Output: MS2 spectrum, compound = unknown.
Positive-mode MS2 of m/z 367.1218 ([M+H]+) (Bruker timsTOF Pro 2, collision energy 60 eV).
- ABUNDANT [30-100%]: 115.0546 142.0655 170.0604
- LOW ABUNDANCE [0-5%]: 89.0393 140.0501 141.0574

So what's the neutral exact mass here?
366.1135
Assign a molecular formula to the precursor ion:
C21H20ClN2O2+
Propose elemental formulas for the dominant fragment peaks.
170.0604 C11H8NO+, 142.0655 C10H8N+, 115.0546 C9H7+
Label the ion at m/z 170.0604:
C11H8NO+
Lost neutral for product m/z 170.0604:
C10H12ClNO
Best-fit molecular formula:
C21H19ClN2O2
Total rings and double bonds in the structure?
13
What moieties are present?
amide, benzene ring, pyridine, morpholine, aryl chloride
Give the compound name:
8-[2-(3-chlorophenyl)morpholine-4-carbonyl]-2-methylquinoline
What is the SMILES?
Cc1ccc2cccc(C(=O)N3CCOC(c4cccc(Cl)c4)C3)c2n1
